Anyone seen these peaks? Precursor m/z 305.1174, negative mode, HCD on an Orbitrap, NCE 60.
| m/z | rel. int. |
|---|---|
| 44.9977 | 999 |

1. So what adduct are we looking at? [M+HCOO]-
2. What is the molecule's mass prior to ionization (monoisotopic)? 260.1195
3. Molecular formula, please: C11H20N2O3S
4. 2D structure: CS(=O)(=O)CC1CCCN(C(=O)NC2CC2)C1
